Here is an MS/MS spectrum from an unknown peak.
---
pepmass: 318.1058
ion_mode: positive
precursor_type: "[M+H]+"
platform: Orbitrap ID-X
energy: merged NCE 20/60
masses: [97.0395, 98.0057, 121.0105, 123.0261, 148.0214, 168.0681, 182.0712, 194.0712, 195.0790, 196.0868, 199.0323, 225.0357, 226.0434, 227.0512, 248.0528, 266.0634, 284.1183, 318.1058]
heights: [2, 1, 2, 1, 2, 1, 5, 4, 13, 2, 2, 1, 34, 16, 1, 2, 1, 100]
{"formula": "C19H15N3S", "groups": "benzene ring, imidazole, pyrimidine", "smiles": "c1cc(C)ccc1Sc1c(-c2ccccc2)nc2ncccn12"}
